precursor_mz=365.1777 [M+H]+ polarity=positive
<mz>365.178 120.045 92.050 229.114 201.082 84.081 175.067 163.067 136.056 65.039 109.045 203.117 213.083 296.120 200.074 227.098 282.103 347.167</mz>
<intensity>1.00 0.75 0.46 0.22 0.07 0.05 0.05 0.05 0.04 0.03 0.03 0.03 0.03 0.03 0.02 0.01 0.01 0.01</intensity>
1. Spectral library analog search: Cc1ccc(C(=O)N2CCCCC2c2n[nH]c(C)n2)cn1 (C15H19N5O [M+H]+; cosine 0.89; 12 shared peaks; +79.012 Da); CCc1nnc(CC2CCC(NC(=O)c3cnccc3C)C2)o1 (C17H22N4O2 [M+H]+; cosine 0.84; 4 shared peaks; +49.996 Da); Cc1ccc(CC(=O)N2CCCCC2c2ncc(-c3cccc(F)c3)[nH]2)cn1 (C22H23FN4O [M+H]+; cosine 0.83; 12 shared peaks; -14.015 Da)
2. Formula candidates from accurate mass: C20H28O4S (-1.1 ppm), C21H21FN4O (+1.3 ppm), C14H29N4O3PS (+1.7 ppm), C13H22F6N4O (+1.8 ppm), C14H28ClF3N2O3 (-10.0 ppm); 68 CHNOPSFCl formulas within 10 ppm
3. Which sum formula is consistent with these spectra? C21H21FN4O
4. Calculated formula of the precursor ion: C21H22FN4O+
5. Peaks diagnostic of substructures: 109.045 = fluorobenzyl; 84.081 = tetrahydropyridinium (piperidine type)
6. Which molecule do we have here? 5-{2-[5-(3-fluorophenyl)-1H-imidazol-2-yl]piperidine-1-carbonyl}-2-methylpyridine
7. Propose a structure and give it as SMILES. Cc1ccc(C(=O)N2CCCCC2c2ncc(-c3cccc(F)c3)[nH]2)cn1
8. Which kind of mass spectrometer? Bruker timsTOF Pro 2
9. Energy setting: 20/40/60 eV combined
10. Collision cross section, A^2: 193.2
